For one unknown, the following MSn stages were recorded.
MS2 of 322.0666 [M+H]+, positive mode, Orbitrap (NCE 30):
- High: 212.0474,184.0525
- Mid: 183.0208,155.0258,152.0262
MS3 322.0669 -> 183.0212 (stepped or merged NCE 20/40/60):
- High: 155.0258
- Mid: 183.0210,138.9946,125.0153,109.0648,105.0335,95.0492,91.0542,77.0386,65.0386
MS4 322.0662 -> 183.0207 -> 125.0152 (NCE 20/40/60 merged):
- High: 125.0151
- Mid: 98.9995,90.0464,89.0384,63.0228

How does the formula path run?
C16H17ClNO2S+ -(C7H9NS)-> C9H8ClO2+ -(C2H2O2)-> C7H6Cl+
FORMULA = C16H16ClNO2S
CLASS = Amino acids, peptides, and analogues
SMILES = COC(=O)C(c1ccccc1Cl)N1CCc2sccc2C1
NAME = clopidogrel
